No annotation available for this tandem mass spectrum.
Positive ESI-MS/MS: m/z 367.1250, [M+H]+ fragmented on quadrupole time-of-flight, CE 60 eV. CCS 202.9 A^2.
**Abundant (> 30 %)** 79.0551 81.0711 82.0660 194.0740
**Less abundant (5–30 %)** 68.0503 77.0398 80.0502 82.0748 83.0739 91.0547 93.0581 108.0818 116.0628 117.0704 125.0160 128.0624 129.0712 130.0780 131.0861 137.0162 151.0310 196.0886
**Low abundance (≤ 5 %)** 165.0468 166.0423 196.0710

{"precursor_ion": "C18H24ClN2O2S+", "fragments": "194.0740 C11H13ClN+; 81.0711 C6H9+; 79.0551 C6H7+", "formula": "C18H23ClN2O2S", "smiles": "N#CC1(CS(=O)(=O)N2CCC(c3ccc(Cl)cc3)CC2)CCCC1"}
